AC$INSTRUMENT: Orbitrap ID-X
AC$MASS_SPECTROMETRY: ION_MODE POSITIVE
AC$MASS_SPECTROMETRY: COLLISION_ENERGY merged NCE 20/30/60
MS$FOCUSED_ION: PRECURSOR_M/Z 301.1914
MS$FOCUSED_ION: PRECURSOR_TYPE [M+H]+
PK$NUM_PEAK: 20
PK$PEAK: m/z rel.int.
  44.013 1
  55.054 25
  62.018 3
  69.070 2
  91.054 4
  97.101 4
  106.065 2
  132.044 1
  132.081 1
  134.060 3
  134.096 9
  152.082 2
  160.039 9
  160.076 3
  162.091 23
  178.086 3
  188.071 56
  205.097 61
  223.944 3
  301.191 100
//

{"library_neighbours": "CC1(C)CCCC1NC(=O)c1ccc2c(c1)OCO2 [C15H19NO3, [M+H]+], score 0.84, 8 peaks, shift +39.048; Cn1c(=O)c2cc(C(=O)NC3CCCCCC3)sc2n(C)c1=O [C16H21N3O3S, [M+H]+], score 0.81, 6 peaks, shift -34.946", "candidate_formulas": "C11H24N8S (-1.1 ppm), C18H24N2O2 (+1.2 ppm), C13H27F3N2S (-1.9 ppm); 12 CHNOPSFCl formulas within 5 ppm", "formula": "C18H24N2O2", "fragments": "205.097 C11H13N2O2+, 188.071 C11H10NO2+, 162.091 C10H12NO+, 160.039 C9H6NO2+, 134.096 C9H12N+, 97.101 C7H13+, 91.054 C7H7+, 55.054 C4H7+", "smiles": "CCN1C(=O)Cc2cc(C(=O)NC3CCCCCC3)ccc21", "name": "N-CYCLOHEPTYL-1-ETHYL-2-OXO-2,3-DIHYDRO-1H-INDOLE-5-CARBOXAMIDE"}
